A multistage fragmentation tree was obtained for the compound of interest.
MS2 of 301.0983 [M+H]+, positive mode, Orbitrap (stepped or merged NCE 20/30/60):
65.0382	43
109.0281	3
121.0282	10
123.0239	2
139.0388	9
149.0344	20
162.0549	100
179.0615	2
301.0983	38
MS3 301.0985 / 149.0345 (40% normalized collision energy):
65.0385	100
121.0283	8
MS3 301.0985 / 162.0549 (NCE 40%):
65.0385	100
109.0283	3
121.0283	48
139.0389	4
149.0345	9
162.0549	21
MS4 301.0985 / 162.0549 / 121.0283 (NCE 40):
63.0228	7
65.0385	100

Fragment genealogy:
C16H14FN2O3+, minus C7H6FNO gives C9H8NO2+, minus C2H3N gives C7H5O2+
Formula	C16H13FN2O3
Smiles	CC(=NNC(=O)c1cccc(F)c1)c1ccc2c(c1)OCO2
